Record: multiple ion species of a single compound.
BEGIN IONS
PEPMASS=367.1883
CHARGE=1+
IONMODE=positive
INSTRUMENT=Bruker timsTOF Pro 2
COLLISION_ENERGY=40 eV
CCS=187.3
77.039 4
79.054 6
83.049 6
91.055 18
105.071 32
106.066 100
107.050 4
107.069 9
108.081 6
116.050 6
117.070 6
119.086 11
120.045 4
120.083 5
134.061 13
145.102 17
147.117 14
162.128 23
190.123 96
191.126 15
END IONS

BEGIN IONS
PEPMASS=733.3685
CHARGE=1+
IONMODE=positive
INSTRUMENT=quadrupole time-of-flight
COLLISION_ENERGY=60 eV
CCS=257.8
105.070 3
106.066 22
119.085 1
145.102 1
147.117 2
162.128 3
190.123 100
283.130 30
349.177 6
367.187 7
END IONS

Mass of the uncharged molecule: 366.1810 from 367.1883 as [M+H]+; 366.1806 from 733.3685 as [2M+H]+.
Question: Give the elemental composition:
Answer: C19H22N6O2
Question: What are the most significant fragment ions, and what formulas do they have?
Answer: from the [M+H]+ precursor, 190.123 C12H16NO+; 162.128 C11H16N+; 134.061 C8H8NO+; 106.066 C7H8N+; 91.055 C7H7+
Question: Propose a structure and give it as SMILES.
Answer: CCC(C)C(=O)Nc1cccc(CNC(=O)c2nc3nccc(C)n3n2)c1
Question: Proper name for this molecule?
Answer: 7-methyl-N-{[3-(2-methylbutanamido)phenyl]methyl}-[1,2,4]triazolo[1,5-a]pyrimidine-2-carboxamide
